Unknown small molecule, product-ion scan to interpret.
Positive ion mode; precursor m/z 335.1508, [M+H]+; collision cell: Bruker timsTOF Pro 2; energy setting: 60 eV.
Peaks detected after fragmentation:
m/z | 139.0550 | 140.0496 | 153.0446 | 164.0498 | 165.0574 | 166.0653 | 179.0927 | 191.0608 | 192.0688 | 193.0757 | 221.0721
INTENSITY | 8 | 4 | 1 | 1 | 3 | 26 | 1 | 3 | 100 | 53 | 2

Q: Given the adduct [M+H]+, what is the neutral mass? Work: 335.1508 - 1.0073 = 334.1435 Da.
We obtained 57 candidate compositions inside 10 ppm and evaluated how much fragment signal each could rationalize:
C10H20FN8O2P +1.3 ppm, 98%
C19H18N4O2 +1.6 ppm, 100%
C12H15FN10O +6.3 ppm, 100%
Fragment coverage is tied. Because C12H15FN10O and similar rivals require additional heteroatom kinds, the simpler C19H18N4O2 is chosen (+1.6 ppm; RDBE 13).
Explained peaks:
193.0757 C13H9N2+, loss of C6H10N2O2
192.0688 C13H8N2+, loss of C6H11N2O2
166.0653 C12H8N+, loss of C7H11N3O2
140.0496 C10H6N+, loss of C9H13N3O2
Fragmentation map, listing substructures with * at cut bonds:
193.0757 *c1cccc(Nc2ccc(C#N)cc2)c1
192.0688 *c1cccc(Nc2ccc(C#N)cc2)c1
166.0653 *c1ccc(Nc2cccc(*)c2)cc1
So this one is 4-{[3-(2-methyl-3-oxopiperazine-1-carbonyl)phenyl]amino}benzonitrile, C19H18N4O2, with SMILES CC1C(=O)NCCN1C(=O)c1cccc(Nc2ccc(C#N)cc2)c1.
